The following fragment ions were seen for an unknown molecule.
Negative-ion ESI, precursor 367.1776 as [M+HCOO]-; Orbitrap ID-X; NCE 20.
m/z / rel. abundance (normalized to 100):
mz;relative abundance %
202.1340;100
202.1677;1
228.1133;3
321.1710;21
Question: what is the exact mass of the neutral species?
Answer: 322.1794
Question: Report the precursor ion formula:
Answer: C20H23N4O3-
Question: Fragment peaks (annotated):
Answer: 321.1710 C19H21N4O-, 202.1340 C12H16N3-
Question: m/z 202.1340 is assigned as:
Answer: C12H16N3-
Question: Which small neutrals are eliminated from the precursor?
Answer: CH2O2 (formic acid from the adduct) to 321.1710
Question: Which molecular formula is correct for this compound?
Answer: C19H22N4O
Question: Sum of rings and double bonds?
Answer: 11
Question: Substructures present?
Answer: urea; benzene ring; imidazole
Question: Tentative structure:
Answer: CCC(C)C(NC(=O)Nc1ccccc1)c1nc2ccccc2[nH]1
